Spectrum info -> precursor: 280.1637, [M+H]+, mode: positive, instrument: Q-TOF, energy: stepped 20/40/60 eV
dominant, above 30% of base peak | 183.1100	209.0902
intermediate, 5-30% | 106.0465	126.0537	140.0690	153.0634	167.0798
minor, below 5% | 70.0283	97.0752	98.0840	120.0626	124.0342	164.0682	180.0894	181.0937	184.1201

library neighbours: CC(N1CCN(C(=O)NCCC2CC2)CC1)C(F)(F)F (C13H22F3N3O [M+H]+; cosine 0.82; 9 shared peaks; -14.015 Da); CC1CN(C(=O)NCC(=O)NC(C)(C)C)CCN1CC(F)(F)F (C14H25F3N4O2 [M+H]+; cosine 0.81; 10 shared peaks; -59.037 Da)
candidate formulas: C14H24ClF2N (-0.4 ppm), C12H20F3N3O (+2.1 ppm), C15H19F2N3 (+6.2 ppm), C14H21N3O3 (-6.7 ppm); 10 CHNOPSFCl formulas within 10 ppm
formula: C12H20F3N3O
fragments: 209.0902 C8H12F3N2O+; 183.1100 C7H14F3N2+; 181.0937 C7H12F3N2+; 167.0798 C6H10F3N2+; 153.0634 C5H8F3N2+; 140.0690 C5H9F3N+; 126.0537 C4H7F3N+; 106.0465 C4H6F2N+
smiles: CC1CC1NC(=O)N1CCN(CC(F)(F)F)C(C)C1
name: 3-methyl-N-(2-methylcyclopropyl)-4-(2,2,2-trifluoroethyl)piperazine-1-carboxamide
